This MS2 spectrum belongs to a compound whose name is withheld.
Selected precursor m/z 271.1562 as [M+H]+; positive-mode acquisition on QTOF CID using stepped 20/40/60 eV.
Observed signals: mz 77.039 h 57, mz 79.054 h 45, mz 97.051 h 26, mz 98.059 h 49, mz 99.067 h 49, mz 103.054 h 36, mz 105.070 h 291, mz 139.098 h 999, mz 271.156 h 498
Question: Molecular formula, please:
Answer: C15H18N4O
Question: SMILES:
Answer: Cc1ccc(CC(=O)Nc2nnc(C)n2C2CC2)cc1
